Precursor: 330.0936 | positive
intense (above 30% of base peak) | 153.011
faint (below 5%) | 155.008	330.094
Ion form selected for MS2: [M+H]+
Anyone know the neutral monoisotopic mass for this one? 329.0852
Which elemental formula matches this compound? C15H20ClNO3S
What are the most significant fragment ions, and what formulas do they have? 153.011 C8H6ClO+
Deduced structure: Cc1ccc(C(=O)N(C(C)CS(C)(=O)=O)C2CC2)c(Cl)c1
What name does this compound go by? 2-chloro-N-cyclopropyl-N-(1-methanesulfonylpropan-2-yl)-4-methylbenzamide
MS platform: Bruker timsTOF Pro 2
Collision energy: 20 eV
CCS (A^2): 166.1
